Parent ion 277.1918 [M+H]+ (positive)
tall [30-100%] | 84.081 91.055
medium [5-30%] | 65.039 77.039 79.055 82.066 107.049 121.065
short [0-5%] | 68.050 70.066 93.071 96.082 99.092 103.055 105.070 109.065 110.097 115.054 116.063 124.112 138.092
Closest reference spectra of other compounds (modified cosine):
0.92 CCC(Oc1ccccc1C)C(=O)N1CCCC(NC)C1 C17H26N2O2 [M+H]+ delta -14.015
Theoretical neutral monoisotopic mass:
276.1838
Neutral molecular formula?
C16H24N2O2
Determine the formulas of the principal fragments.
121.065 C8H9O+, 107.049 C7H7O+, 91.055 C7H7+, 84.081 C5H10N+, 82.066 C5H8N+, 79.055 C6H7+, 77.039 C6H5+, 65.039 C5H5+
Report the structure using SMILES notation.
CCC(Oc1ccccc1C)C(=O)N1CCCC(N)C1
Instrument:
Bruker timsTOF Pro 2
Energy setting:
60 eV
Collision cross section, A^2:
165.1
